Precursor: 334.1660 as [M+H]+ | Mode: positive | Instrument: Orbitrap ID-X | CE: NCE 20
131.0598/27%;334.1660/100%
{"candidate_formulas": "C19H19N5O (-0.7 ppm), C11H21ClFN9 (-1.6 ppm), C13H24ClF4N3 (-2.3 ppm); 17 CHNOPSFCl formulas within 5 ppm", "formula": "C19H19N5O", "fragments": "131.0598 C8H7N2+", "groups": "tertiary amine, benzene ring, pyridine, piperazine, imidazole", "smiles": "c1ccc2oc(N3CCN(Cc4cn5ccccc5n4)CC3)nc2c1"}
